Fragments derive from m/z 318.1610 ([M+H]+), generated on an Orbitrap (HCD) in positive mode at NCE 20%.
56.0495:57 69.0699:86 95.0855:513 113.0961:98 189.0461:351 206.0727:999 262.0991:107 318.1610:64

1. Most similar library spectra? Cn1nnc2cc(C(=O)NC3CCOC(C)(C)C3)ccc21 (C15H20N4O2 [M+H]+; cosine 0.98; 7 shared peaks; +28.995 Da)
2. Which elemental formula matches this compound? C17H20FN3O2
3. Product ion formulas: 206.0727 C10H9FN3O+; 189.0461 C10H6FN2O+; 95.0855 C7H11+
4. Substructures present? amide, benzene ring, pyrazole, aryl fluoride
5. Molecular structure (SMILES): CC1(C)CC(NC(=O)c2cnn(-c3ccccc3F)c2)CCO1
